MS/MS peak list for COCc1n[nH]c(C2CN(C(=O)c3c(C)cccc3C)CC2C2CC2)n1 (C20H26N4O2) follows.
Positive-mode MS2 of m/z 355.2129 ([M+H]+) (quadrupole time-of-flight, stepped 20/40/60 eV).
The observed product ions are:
77.0388 5 <C6H5+>, 79.0546 5 <C6H7+>, 103.0547 5 <C8H7+>, 105.0704 44 <C8H9+>, 133.0657 100 <C9H9O+>, 355.2136 32 <C20H27N4O2+>
